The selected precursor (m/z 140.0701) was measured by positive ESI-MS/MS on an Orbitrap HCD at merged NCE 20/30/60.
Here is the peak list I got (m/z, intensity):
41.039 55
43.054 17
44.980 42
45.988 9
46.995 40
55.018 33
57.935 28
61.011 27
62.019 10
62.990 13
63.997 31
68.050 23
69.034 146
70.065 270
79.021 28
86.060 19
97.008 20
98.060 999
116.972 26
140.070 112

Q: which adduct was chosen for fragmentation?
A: [M+H-H2O]+
Q: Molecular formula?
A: C7H11NO3
Q: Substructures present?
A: carboxylic acid; lactam
Q: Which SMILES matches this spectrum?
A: O=C(O)CCN1CCCC1=O
